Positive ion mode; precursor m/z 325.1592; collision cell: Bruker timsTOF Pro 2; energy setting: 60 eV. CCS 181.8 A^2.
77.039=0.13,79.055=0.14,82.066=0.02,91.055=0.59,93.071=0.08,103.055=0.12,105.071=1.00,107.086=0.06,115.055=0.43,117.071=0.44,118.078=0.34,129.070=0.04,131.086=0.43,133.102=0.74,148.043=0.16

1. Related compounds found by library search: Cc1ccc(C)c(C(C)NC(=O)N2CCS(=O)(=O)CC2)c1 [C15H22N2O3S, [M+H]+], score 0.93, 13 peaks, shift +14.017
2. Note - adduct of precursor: [M+H]+
3. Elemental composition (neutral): C16H24N2O3S
4. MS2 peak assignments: 133.102 C10H13+, 117.071 C9H9+, 115.055 C9H7+, 105.071 C8H9+, 91.055 C7H7+
5. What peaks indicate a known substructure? 91.055 = benzyl/tropylium; 77.039 = phenyl
6. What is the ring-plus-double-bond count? 6
7. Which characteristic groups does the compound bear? amide; sulfone; tertiary amine; benzene ring
8. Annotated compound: N-[1-(3,5-dimethylphenyl)ethyl]-2-(1,1-dioxo-1lambda6-thiomorpholin-4-yl)acetamide
9. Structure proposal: N(C(=O)CN1CCS(=O)(=O)CC1)C(C)c1cc(C)cc(C)c1
